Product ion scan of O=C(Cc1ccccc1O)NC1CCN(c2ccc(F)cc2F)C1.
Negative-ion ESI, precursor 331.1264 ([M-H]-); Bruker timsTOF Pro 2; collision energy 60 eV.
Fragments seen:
77.040 3 C6H5-
106.043 19 C7H6O-
107.050 100 C7H7O-
133.030 15 C8H5O2-
Ion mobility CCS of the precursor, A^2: 174.9
